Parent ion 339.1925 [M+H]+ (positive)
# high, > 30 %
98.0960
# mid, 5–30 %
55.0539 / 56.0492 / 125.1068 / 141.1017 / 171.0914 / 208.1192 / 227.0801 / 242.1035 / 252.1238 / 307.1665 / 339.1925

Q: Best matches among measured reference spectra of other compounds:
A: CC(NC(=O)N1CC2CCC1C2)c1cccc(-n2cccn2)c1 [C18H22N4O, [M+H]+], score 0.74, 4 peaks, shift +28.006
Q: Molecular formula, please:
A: C18H22N6O
Q: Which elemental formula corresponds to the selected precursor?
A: C18H23N6O+
Q: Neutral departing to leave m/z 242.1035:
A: C6H11N
Q: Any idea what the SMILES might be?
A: Cc1cccc(Nc2nc3nonc3nc2N2CCC(C)CC2)c1C
Q: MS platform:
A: Orbitrap ID-X
Q: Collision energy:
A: NCE 45
